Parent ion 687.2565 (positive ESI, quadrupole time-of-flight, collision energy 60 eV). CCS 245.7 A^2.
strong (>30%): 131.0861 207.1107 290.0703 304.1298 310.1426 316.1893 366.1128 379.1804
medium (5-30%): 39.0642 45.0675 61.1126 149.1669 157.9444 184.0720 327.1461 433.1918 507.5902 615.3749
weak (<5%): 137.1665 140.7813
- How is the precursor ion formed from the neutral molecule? [2M+H]+
- Formula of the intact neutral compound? C19H21NO3S
- Give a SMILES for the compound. Cc1ccccc1S(=O)(=O)CC(=O)NC(c1ccccc1)C1CC1
